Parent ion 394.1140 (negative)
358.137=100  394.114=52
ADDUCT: [M+Cl]-
CANDIDATE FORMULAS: C19H19F2N3O2 (+0.2 ppm), C13H25Cl2F2N5 (-2.5 ppm), C13H29NO6S2 (+2.7 ppm); 38 CHNOPSFCl formulas within 5 ppm
FORMULA: C19H19F2N3O2
SMILES: c1cc(N2CC(CNC(=O)Nc3c(F)cccc3F)CC2=O)ccc1C
INSTRUMENT: Orbitrap ID-X
COLLISION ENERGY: NCE 15%
